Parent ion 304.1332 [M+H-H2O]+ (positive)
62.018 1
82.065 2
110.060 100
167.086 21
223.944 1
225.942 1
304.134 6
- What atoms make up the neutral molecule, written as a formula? C20H19NO3
- Substructures: amide; alcohol; benzene ring; furan
- Can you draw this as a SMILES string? O=C(Cc1ccc(-c2ccccc2)cc1)NCC(O)c1ccoc1
- Which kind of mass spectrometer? Orbitrap ID-X
- Collision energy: NCE 20
